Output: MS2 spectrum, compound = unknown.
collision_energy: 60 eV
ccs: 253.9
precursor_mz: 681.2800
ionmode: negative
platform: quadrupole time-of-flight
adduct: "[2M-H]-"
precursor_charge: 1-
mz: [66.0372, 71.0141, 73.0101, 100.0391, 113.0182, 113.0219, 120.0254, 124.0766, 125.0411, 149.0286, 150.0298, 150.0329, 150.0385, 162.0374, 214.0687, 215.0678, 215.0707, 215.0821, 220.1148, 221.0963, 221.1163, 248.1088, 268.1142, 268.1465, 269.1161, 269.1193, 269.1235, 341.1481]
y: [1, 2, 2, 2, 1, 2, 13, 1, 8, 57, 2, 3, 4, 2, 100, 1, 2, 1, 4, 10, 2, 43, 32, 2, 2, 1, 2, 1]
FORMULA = C17H21F2NO4
GROUPS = carboxylic acid, amide, benzene ring, aryl fluoride
SMILES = c1(F)cccc(CN(CCC(=O)O)C(=O)CC2CCOCC2)c1F
